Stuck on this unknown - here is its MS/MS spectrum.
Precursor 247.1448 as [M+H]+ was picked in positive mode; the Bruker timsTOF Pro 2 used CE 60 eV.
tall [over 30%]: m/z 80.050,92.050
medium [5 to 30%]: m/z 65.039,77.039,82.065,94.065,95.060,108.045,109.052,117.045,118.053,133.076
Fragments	117.045 C7H5N2+; 95.060 C5H7N2+; 92.050 C6H6N+; 80.050 C5H6N+; 77.039 C6H5+
Formula	C14H18N2O2
Rdbe	7
Smiles	Cc1ccc2c(n1)OCCN2C(=O)C1CC1(C)C
